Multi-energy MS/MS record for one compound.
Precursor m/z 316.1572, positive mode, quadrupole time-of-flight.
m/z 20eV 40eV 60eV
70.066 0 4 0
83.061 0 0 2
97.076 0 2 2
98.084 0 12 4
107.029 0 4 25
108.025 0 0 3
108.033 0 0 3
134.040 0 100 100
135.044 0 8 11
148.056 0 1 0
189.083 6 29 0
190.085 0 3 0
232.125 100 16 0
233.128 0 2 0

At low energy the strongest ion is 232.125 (C13H15FN3+), but at high energy 134.040 (C8H5FN+) outgrows it.
Q: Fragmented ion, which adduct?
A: [M+H]+
Q: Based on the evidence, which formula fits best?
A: C16H18FN5O
Q: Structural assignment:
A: Cc1noc(C2CN(Cc3ccc(F)c(C#N)c3)CCN2C)n1
